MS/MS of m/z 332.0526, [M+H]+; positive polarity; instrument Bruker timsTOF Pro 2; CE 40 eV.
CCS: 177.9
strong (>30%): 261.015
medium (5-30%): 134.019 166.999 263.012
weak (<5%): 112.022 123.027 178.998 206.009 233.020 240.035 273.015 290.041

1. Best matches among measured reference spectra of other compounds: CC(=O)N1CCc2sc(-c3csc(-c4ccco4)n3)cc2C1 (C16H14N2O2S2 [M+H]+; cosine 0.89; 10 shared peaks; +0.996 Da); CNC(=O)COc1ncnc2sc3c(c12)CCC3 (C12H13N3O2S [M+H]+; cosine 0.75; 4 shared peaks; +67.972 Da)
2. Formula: C15H13N3O2S2
3. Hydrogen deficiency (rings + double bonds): 11
4. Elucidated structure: CC(=O)N1CCc2sc(-c3csc(-c4cocn4)n3)cc2C1
